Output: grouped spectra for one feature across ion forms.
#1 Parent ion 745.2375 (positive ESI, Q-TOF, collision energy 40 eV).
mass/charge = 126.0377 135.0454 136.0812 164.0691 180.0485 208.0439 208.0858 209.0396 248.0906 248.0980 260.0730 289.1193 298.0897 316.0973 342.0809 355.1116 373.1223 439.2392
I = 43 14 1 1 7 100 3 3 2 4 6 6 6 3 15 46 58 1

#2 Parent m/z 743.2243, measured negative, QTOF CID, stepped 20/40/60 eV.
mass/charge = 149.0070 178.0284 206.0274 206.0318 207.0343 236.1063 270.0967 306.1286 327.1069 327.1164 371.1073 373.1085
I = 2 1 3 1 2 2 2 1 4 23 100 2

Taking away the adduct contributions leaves 372.1151 from 745.2375 as [2M+H]+; 372.1158 from 743.2243 as [2M-H]-.
FORMULA	C19H20N2O4S
FRAGMENTS	from the [2M-H]- precursor, 371.1073 C19H19N2O4S-
SMILES	CN(Cc1ccc(C(=O)O)cc1)C(=O)C1CC(=O)N(C)C1c1cccs1
